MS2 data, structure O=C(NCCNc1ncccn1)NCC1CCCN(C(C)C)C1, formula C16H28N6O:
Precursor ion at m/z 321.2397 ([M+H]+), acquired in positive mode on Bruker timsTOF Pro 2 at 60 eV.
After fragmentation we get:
(80.0498 139)[C5H6N+] (95.0604 197)[C5H7N2+] (96.0562 141)[C4H6N3+] (96.0811 692)[C6H10N+] (98.0970 356)[C6H12N+] (122.0718 999)[C6H8N3+] (141.1026 800)[C7H13N2O+] (183.1500 207)[C10H19N2O+]
